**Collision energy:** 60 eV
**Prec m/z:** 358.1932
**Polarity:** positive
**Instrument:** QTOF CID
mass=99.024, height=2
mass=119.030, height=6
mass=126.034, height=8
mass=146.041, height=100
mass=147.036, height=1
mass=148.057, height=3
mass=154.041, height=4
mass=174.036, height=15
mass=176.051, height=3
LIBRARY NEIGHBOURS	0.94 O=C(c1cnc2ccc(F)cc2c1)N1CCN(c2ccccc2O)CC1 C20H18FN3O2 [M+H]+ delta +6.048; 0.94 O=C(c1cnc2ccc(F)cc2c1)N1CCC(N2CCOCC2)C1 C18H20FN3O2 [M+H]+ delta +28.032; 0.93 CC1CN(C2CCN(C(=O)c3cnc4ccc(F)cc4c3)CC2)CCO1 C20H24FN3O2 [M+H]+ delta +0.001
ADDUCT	[M+H]+
FORMULA	C20H24FN3O2
PRECURSOR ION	C20H25FN3O2+
FRAGMENTS	174.036 C10H5FNO+, 148.057 C9H7FN+, 146.041 C9H5FN+, 126.034 C9H4N+
NAME	6-fluoro-3-{4-[(morpholin-4-yl)methyl]piperidine-1-carbonyl}quinoline
SMILES	O=C(c1cnc2ccc(F)cc2c1)N1CCC(CN2CCOCC2)CC1
